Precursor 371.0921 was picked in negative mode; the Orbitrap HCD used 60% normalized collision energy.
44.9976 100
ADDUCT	[M+HCOO]-
CANDIDATE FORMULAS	C14H18N2O5S (+0.8 ppm), C12H20FO7P (+2.5 ppm), C12H23O6PS (-4.3 ppm); 40 CHNOPSFCl formulas within 5 ppm
FORMULA	C14H18N2O5S
GROUPS	amide, sulfonamide, benzene ring, piperidine
SMILES	NC(=O)C1CCN(S(=O)(=O)c2ccc3c(c2)OCCO3)CC1
